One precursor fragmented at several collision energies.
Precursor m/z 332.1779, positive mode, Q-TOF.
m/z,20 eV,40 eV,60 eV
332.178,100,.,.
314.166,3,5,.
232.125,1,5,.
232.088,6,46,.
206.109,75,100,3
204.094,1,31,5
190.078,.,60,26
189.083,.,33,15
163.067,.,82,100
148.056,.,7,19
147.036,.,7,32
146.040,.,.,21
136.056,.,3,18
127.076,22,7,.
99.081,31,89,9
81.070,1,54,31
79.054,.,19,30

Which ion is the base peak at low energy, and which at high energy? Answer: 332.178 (C18H23FN3O2+) and 163.067 (C9H8FN2+), respectively.
ADDUCT: [M+H]+
FRAGMENTS: 232.088 C12H11FN3O+; 206.109 C11H13FN3+; 204.094 C11H11FN3+; 190.078 C10H9FN3+; 189.083 C11H10FN2+; 163.067 C9H8FN2+; 148.056 C9H7FN+; 147.036 C8H4FN2+
FORMULA: C18H22FN3O2
SMILES: CC1OCCCC1C(=O)N1CCN(c2cccc(F)c2C#N)CC1
